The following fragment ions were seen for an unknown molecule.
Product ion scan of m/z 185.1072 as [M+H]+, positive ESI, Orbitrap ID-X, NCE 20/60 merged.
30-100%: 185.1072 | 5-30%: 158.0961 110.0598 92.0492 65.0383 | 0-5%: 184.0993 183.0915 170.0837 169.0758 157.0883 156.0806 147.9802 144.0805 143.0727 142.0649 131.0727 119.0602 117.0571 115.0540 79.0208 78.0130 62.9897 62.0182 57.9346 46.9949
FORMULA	C12H12N2
SMILES	Cc1ccc(-c2ccc(C)cn2)nc1
NAME	5,5'-Dimethyl-2,2'-bipyridine
